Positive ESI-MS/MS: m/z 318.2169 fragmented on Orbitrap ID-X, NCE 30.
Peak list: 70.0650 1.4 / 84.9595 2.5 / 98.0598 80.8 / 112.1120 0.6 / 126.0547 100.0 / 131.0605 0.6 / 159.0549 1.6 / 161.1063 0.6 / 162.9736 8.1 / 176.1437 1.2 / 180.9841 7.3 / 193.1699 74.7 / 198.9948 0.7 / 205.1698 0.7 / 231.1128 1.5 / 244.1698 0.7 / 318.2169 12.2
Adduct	[M+H]+
Neutral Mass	317.2103
Formula	C18H27N3O2
Rdbe	7
Groups	amide; lactam
Smiles	O=C1CCCN1CC(=O)N1N=C2CCCCC2C12CCCCC2
